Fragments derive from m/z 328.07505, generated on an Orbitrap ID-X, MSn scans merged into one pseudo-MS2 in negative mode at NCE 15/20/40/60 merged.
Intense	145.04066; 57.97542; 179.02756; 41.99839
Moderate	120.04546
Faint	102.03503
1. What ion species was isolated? [M-H]-
2. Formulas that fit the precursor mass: C10H17ClF5NO3 (+1.9 ppm), C16H15N3O3S (-3.3 ppm), C16H12FN3O4 (+3.5 ppm), C9H20N3O6PS (+3.9 ppm); 35 CHNOPSFCl formulas within 5 ppm
3. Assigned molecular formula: C16H15N3O3S
4. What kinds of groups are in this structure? amide, methoxy, urea, benzene ring
5. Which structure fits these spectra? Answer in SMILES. COc1cccc(NC(=O)NC(=S)NC(=O)c2ccccc2)c1
